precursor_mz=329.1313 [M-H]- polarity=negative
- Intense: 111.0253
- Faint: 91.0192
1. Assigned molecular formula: C18H19FN2O3
2. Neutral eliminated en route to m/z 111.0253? C12H14N2O2
3. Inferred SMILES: O=C(O)c1cccnc1CN1CCC(Oc2ccc(F)cc2)CC1
4. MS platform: Bruker timsTOF Pro 2
5. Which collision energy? 40 eV
6. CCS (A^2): 184.4
